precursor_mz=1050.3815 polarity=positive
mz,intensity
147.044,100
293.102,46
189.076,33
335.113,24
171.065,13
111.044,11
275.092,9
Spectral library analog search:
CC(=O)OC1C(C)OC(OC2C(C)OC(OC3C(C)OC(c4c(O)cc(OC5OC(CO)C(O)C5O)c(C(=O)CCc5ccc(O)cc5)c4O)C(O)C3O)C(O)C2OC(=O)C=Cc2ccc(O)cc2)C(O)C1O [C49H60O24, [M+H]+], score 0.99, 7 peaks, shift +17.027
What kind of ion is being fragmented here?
[M+NH4]+
Formula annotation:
C49H60O24
What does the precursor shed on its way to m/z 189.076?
C41H51NO19
Any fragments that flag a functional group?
147.044 = coumaroyl acylium
Class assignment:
Flavonoid glycosides
What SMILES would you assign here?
CC(=O)OC1C(OC2C(C)OC(Oc3cc(O)c(C4OCC(O)C(O)C4OC4OC(C)C(O)C(O)C4O)c(O)c3C(=O)CCc3ccc(O)cc3)C(OC(=O)C=Cc3ccc(O)cc3)C2O)OC(C)C(O)C1O
MS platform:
Orbitrap ID-X
CE:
NCE 20%
